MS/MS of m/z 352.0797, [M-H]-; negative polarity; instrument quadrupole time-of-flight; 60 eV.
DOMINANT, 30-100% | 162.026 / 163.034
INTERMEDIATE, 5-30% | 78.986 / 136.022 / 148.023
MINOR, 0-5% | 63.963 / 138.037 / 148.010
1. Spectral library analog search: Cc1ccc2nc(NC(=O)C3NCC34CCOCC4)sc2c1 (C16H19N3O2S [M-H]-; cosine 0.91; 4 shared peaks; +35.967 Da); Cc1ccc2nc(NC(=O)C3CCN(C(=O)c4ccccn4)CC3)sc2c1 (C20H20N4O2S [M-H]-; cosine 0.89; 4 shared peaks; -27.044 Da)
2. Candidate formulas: C15H19N3O3S2 (+0.5 ppm), C11H20Cl2F3N3O2 (-4.2 ppm), C11H18F2N5O2PS (-4.8 ppm), C13H18F3N3OS2 (+7.5 ppm); 100 CHNOPSFCl formulas within 10 ppm
3. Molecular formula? C15H19N3O3S2
4. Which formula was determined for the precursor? C15H18N3O3S2-
5. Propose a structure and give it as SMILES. Cc1ccc2nc(NC(=O)CN(C)C3CCS(=O)(=O)C3)sc2c1
6. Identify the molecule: 2-[(1,1-dioxo-1lambda6-thiolan-3-yl)(methyl)amino]-N-(6-methyl-1,3-benzothiazol-2-yl)acetamide
